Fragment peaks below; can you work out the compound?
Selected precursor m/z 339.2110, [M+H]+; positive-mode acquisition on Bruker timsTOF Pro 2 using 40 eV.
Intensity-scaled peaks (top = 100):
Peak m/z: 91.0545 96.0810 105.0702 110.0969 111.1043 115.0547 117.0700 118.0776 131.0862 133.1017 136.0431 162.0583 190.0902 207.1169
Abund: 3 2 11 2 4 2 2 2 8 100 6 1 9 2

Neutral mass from [M+H]+: 339.2110 - 1.0073 = 338.2037 Da.
Even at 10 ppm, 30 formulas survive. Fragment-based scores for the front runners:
C16H24F2N6 +2.0 ppm, 100%
C18H30N2O2S +2.7 ppm, 100%
C19H31O3P +7.8 ppm, 88%
C18H27FN2O3 +9.3 ppm, 98%
Product-ion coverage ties C18H30N2O2S with C16H24F2N6; formula assigned as C18H30N2O2S (+2.7 ppm, RDBE 5).
Candidate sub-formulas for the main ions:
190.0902 C8H16NO2S+, loss of C10H15N
136.0431 C4H10NO2S+, loss of C14H21N
133.1017 C10H13+, loss of C8H18N2O2S
131.0862 C10H11+, loss of C8H20N2O2S
111.1043 C7H13N+, loss of C11H18NO2S
105.0702 C8H9+, loss of C10H22N2O2S
91.0545 C7H7+, loss of C11H24N2O2S; benzyl/tropylium
Portions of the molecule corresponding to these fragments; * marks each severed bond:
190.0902 *C1CCN(CCS(C)(=O)=O)CC1
133.1017 *C(C)c1cc(C)cc(C)c1
131.0862 *C(C)c1cc(C)cc(C)c1
111.1043 *CCN1CCC(*)CC1
We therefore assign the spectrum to Cc1cc(C)cc(C(C)NC2CCN(CCS(C)(=O)=O)CC2)c1, a compound of formula C18H30N2O2S.
